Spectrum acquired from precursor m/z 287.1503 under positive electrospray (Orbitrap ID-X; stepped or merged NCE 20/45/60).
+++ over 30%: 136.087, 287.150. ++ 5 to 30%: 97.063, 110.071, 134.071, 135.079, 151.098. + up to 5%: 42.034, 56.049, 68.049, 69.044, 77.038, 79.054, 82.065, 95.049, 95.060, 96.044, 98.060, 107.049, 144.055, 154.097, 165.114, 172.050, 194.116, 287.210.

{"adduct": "[M+H]+", "neutral_mass": "286.1430", "formula": "C15H18N4O2", "fragments": "151.098 C7H11N4+; 136.087 C7H10N3+; 134.071 C7H8N3+", "smiles": "c12nc(C)nn1CC(NC(=O)COc1ccccc1)CC2"}
